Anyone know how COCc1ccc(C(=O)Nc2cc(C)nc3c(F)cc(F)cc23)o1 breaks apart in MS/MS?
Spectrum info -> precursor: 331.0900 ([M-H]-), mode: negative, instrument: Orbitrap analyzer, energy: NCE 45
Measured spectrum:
Large (30-100%): [111.0447 199.0304 219.0366]
Medium (5-30%): [41.9982 51.0236 79.0185 193.0574 331.0888]
